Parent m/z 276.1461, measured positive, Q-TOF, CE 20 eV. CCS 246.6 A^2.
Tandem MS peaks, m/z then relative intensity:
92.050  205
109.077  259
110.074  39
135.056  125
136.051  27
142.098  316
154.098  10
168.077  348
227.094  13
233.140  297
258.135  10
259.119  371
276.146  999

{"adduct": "[M+H]+", "neutral_losses": "H3N (ammonia) to 259.119", "formula": "C13H17N5O2", "smiles": "COCCn1ccc(NC(=O)NCc2cccnc2)n1", "name": "3-[1-(2-methoxyethyl)-1H-pyrazol-3-yl]-1-[(pyridin-3-yl)methyl]urea"}
